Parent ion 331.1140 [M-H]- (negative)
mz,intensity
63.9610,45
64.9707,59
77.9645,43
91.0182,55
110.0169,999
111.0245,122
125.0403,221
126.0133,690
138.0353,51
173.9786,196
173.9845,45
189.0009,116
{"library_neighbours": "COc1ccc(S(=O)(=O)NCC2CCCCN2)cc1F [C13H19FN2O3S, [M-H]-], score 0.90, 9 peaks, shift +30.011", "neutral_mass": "332.1206", "formula": "C14H21FN2O4S", "groups": "methoxy; tertiary amine; sulfonamide; benzene ring; morpholine; aryl fluoride", "smiles": "COc1ccc(S(=O)(=O)NCC(C)N2CCOCC2)cc1F", "instrument": "Bruker timsTOF Pro 2", "collision_energy": "60 eV", "ccs": "178.6"}
